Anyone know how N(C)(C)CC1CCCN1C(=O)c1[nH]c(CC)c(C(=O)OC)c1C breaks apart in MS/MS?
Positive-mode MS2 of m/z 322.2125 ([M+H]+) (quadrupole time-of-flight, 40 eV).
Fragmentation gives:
30-100%: [277.1559 [C15H21N2O3+]	194.0821 [C10H12NO3+]	84.0812 [C5H10N+]]
5-30%: [129.1396 [C7H17N2+]	162.0556 [C9H8NO2+]	245.1297 [C14H17N2O2+]]
0-5%: [134.0606 [C8H8NO+]	106.0657 [C7H8N+]	155.1191 [C8H15N2O+]	127.1235 [C7H15N2+]	142.0865]
